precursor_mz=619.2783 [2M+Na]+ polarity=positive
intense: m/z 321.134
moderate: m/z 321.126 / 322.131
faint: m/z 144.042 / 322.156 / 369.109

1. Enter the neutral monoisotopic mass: 298.1430
2. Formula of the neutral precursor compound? C16H18N4O2
3. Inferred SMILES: c1ccc(OCC)c(NCCn2nc3ccccn3c2=O)c1
4. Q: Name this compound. 2-{2-[(2-ethoxyphenyl)amino]ethyl}-2H,3H-[1,2,4]triazolo[4,3-a]pyridin-3-one
5. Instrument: Bruker timsTOF Pro 2
6. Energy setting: 20/40/60 eV combined
7. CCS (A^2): 233.6
